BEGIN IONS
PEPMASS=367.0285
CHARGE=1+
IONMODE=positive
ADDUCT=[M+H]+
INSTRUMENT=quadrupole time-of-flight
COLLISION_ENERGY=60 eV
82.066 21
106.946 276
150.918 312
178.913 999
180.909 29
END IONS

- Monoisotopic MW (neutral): 366.0208
- Fragment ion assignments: 178.913 C5HCl2OS+; 150.918 C4HCl2S+
- What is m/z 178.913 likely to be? C5HCl2OS+
- Formula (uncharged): C13H16Cl2N2O4S
- Equivalents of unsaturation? 6
- Putative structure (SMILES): c1(Cl)sc(Cl)cc1C(=O)N1CCOC(CN(C)CC(=O)O)C1
